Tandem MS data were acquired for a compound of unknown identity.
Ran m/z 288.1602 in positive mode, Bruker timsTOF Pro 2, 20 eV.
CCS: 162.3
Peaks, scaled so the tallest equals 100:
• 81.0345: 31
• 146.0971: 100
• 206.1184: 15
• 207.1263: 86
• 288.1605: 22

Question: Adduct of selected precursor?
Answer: [M+H]+
Question: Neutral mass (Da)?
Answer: 287.1521
Question: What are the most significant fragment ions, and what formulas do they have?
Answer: 207.1263 C12H17NO2+; 146.0971 C10H12N+; 81.0345 C5H5O+
Question: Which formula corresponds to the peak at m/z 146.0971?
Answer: C10H12N+
Question: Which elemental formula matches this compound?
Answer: C17H21NO3
Question: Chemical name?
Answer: 1-[(furan-2-yl)methoxy]-3-(2-methyl-2,3-dihydro-1H-indol-1-yl)propan-2-ol
Question: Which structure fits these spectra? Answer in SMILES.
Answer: CC1Cc2ccccc2N1CC(O)COCc1ccco1
